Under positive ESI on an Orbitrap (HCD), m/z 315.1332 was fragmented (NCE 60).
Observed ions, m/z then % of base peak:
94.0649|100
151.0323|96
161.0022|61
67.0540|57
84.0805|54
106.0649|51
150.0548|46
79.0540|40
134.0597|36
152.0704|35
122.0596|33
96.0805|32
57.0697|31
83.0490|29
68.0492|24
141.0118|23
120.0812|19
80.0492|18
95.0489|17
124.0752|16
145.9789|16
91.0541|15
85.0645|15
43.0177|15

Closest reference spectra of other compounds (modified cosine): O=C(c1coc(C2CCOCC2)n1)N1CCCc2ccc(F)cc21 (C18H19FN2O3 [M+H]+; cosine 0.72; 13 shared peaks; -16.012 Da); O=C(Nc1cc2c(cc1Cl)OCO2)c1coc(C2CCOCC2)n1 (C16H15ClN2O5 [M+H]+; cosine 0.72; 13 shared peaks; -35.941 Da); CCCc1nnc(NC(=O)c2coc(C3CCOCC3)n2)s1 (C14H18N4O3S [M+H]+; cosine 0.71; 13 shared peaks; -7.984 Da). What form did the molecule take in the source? [M+H]+. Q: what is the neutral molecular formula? C17H18N2O4. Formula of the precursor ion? C17H19N2O4+. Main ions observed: 106.0649 C7H8N+; 94.0649 C6H8N+; 67.0540 C5H7+. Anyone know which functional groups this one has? amide, benzene ring. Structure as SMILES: O=C(Nc1ccc2c(c1)COC2)c1coc(C2CCOCC2)n1.
